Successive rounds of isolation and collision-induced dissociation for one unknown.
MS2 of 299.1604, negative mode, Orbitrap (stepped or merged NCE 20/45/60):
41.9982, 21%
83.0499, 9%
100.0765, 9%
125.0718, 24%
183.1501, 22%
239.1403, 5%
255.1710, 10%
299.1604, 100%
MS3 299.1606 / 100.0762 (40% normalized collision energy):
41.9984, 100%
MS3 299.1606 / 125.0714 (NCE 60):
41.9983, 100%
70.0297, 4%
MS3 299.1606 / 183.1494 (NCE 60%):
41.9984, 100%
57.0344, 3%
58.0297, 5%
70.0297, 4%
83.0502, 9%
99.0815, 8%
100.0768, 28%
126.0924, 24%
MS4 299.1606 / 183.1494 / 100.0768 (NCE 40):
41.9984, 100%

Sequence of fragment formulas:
C14H23N2O5-, minus C9H13NO4 gives C5H10NO-
C14H23N2O5-, minus C8H14O4 gives C6H9N2O-
C14H23N2O5-, minus C4H4O4 gives C10H19N2O-, minus C5H9N gives C5H10NO-
Adduct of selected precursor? [M-H]-. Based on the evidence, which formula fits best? C14H24N2O5. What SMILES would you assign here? CCOC(=O)N1CCC(NC(=O)CC(C)CC(=O)O)CC1. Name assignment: 5-{[1-(ethoxycarbonyl)piperidin-4-yl]amino}-3-methyl-5-oxopentanoic acid.
